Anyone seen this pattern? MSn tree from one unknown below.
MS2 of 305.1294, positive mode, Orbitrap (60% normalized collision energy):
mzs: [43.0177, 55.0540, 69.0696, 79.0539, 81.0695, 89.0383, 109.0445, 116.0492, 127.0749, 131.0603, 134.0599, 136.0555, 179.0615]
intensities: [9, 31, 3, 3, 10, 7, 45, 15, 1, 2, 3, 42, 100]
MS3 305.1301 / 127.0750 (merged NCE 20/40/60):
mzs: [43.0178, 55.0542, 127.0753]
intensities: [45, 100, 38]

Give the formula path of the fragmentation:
C16H18FN2O3+, minus C9H7FN2O gives C7H11O2+
Question: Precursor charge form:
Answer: [M+H]+
Question: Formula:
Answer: C16H17FN2O3
Question: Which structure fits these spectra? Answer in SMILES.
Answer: CC1CC(C(=O)Nc2nc(-c3ccccc3F)co2)CCO1
